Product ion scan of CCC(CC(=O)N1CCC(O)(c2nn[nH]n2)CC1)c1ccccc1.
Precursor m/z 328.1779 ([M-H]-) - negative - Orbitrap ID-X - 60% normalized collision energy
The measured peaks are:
- Big peaks (above 30% of base peak): 41.0140, 42.0092
- Mid-size peaks (5-30%): 65.0390 [C5H5-], 69.0201 [CHN4-]
